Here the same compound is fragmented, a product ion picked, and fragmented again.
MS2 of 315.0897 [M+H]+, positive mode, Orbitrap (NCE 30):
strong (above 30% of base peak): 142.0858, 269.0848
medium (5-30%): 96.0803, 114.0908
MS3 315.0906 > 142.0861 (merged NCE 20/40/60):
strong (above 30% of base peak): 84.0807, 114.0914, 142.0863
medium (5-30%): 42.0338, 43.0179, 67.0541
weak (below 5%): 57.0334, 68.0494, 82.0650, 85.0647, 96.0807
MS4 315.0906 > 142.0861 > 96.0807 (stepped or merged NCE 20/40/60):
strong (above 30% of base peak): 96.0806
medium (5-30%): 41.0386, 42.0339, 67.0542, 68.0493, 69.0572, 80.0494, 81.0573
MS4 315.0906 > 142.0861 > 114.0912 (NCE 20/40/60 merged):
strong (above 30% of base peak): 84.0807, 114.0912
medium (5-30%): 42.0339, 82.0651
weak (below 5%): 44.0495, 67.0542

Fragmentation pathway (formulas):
C14H17ClFN2O3+ -(C7H5ClFNO)-> C7H12NO2+ -(CH2O2)-> C6H10N+
C14H17ClFN2O3+ -(C7H5ClFNO)-> C7H12NO2+ -(CO)-> C6H12NO+
- Which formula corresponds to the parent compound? C14H16ClFN2O3
- Structure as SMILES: CC1(C(=O)O)CCCN1CC(=O)Nc1ccc(F)cc1Cl
